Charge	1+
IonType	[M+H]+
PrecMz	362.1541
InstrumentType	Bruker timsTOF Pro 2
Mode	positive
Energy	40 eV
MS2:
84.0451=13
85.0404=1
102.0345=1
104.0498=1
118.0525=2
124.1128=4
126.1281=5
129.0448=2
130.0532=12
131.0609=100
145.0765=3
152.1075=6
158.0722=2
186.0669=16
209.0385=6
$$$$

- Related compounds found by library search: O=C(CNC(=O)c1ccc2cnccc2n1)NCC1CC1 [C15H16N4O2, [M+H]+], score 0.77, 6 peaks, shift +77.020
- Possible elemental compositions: C12H22F3N3O6 (+2.1 ppm), C18H23N3O3S (+2.2 ppm), C16H25FNO5P (+3.8 ppm), C9H28N7O2PS2 (-4.2 ppm); 77 CHNOPSFCl formulas within 10 ppm
- Best-fit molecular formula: C18H23N3O3S
- Which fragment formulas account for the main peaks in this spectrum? 152.1075 C9H14NO+; 131.0609 C8H7N2+; 130.0532 C8H6N2+; 126.1281 C8H16N+; 84.0451 C4H6NO+
- Can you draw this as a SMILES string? CS(=O)(=O)N(CC(=O)N(C1CCCC1)C1CC1)c1ccc(C#N)cc1
- Compound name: 2-[N-(4-cyanophenyl)methanesulfonamido]-N-cyclopentyl-N-cyclopropylacetamide
